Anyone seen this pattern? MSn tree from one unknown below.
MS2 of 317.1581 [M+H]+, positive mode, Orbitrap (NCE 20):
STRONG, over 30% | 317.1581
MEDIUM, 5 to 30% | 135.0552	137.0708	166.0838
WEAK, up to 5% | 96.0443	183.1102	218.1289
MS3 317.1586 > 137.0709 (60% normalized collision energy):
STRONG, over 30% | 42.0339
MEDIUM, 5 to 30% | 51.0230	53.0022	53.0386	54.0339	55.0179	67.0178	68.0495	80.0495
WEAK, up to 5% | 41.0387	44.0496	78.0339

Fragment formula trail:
C14H20F3N4O+ -(C7H11F3N2)-> C7H9N2O+
1. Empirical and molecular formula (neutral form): C14H19F3N4O
2. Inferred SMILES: Cc1ncc(C(=O)NC2CCCN(CC(F)(F)F)C2)c(C)n1
